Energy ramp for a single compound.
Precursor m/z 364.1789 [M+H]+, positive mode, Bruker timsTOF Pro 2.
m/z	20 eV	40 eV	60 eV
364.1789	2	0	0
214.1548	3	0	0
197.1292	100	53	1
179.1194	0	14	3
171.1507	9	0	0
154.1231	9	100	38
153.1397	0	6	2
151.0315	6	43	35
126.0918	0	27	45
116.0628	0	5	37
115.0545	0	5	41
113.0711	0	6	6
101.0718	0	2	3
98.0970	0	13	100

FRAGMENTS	126.0918 C7H12NO+; 98.0970 C6H12N+
FORMULA	C19H26ClN3O2
SMILES	Cc1nn(Cc2ccccc2Cl)c(C)c1CNCC1(O)CCOCC1
